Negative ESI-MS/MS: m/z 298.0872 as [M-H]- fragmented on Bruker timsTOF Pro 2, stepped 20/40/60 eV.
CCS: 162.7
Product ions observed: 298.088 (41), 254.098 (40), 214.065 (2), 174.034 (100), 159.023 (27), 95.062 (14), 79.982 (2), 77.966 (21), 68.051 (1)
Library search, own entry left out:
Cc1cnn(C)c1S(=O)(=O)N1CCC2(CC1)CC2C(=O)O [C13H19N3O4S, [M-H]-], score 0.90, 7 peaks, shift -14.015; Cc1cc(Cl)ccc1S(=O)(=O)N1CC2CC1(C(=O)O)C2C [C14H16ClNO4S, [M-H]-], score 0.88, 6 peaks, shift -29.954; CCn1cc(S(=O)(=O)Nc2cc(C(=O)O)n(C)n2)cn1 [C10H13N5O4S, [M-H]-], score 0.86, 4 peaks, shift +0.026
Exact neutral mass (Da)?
299.0940
Formulas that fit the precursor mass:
C12H17N3O4S (+1.7 ppm), C13H13N7S (-2.8 ppm), C13H18FN3S2 (+6.2 ppm), C10H16F3N3O2S (+9.8 ppm); 44 CHNOPSFCl formulas within 10 ppm
Which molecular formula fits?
C12H17N3O4S
Any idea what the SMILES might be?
O=S(=O)(c1c(C)cnn1C)N1CC2(C)CC1(C(=O)O)C2
Compound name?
2-[(1,4-dimethyl-1H-pyrazol-5-yl)sulfonyl]-4-methyl-2-azabicyclo[2.1.1]hexane-1-carboxylic acid
